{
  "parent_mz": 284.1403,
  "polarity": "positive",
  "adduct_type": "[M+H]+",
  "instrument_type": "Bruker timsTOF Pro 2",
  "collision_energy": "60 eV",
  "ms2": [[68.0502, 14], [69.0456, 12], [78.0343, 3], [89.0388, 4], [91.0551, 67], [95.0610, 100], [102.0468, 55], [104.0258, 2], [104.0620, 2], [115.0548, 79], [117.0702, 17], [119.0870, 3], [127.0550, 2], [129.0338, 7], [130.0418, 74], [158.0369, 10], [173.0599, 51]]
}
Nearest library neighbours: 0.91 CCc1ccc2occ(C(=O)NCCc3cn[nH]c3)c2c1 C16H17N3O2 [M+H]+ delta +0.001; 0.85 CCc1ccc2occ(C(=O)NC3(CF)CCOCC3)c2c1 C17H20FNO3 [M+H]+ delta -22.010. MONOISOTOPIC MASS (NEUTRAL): 283.1321. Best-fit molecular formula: C16H17N3O2. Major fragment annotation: 173.0599 C11H9O2+; 129.0338 C9H5O+; 117.0702 C9H9+; 115.0548 C9H7+; 102.0468 C8H6+; 95.0610 C5H7N2+; 91.0551 C7H7+; 69.0456 C3H5N2+. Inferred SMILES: CCc1ccc2occ(C(=O)NC(C)c3cc[nH]n3)c2c1.
